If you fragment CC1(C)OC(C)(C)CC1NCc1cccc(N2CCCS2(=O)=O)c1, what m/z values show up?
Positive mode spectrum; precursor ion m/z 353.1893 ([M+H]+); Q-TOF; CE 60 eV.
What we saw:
(77.0392 37) [C6H5+] | (91.0547 999) [C7H7+] | (117.0577 56) [C8H7N+] | (117.0704 41) [C9H9+] | (118.0654 908) [C8H8N+] | (128.0623 80) [C10H8+] | (129.0698 67) [C10H9+] | (130.0663 84) [C9H8N+] | (131.0732 116) [C9H9N+] | (144.0812 47) [C10H10N+] | (146.0967 33) [C10H12N+] | (210.0587 360) [C10H12NO2S+]
